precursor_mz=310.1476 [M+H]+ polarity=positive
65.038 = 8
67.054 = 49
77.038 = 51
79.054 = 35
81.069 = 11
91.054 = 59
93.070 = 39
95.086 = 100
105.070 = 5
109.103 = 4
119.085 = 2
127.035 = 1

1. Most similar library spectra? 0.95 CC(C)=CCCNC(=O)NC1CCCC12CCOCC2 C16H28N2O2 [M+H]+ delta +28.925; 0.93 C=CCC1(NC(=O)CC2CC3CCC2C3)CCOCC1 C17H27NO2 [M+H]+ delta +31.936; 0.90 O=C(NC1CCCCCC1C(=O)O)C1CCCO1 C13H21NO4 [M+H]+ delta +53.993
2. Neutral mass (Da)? 309.1399
3. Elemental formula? C16H23NO3S
4. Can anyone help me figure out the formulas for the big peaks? 95.086 C7H11+, 93.070 C7H9+, 91.054 C7H7+, 81.069 C6H9+, 79.054 C6H7+, 77.038 C6H5+, 67.054 C5H7+, 65.038 C5H5+
5. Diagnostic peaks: 77.038 = phenyl
6. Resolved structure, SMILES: Cc1cccc(S(=O)(=O)NC2CCCC23CCOCC3)c1
7. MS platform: Bruker timsTOF Pro 2
8. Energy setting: 60 eV
9. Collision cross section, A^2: 167.2
